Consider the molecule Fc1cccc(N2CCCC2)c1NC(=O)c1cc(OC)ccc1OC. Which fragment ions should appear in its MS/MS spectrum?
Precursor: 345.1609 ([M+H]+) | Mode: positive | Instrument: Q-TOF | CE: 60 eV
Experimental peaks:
m/z	INTENSITY	ion
77.0386	0.93	C6H5+
79.0181	0.21
92.0258	0.38	C6H4O+
107.0129	0.45
107.0494	0.35	C7H7O+
122.0366	1.00	C7H6O2+
150.0318	0.46
165.0553	0.52	C9H9O3+
Collision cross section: 177.9
